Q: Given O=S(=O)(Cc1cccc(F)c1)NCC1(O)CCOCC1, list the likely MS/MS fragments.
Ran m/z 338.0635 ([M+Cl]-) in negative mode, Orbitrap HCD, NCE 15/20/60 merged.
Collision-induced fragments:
63.962;48  64.970;3  78.973;4  91.980;3  109.045;2  188.018;12  302.087;100  338.063;4
